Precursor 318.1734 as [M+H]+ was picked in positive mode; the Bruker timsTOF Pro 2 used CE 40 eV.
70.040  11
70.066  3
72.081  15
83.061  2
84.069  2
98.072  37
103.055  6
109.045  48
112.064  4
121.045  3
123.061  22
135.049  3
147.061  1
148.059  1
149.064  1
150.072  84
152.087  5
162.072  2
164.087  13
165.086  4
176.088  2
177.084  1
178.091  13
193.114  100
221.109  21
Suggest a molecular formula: C16H20FN5O. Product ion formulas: 221.109 C12H14FN2O+, 193.114 C11H14FN2+, 178.091 C10H11FN2+, 150.072 C9H9FN+, 123.061 C8H8F+, 109.045 C7H6F+, 98.072 C4H8N3+, 72.081 C4H10N+. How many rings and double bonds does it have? 9. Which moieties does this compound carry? lactam; tertiary amine; benzene ring; piperazine; aryl fluoride. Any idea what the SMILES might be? CCn1nncc1CN1CCN(Cc2cccc(F)c2)C(=O)C1.
